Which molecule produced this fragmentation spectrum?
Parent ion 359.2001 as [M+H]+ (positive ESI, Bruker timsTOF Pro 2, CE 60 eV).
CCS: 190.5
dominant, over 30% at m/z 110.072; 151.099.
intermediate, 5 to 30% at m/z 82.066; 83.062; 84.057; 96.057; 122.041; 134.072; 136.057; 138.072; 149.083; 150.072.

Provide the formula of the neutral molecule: C18H23FN6O
Any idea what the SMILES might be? Cc1nnc2n1CC(C(=O)N1CCN(c3ccc(F)cc3)CC1)N(C)C2
Which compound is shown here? 1-{3,7-dimethyl-5H,6H,7H,8H-[1,2,4]triazolo[4,3-a]pyrazine-6-carbonyl}-4-(4-fluorophenyl)piperazine
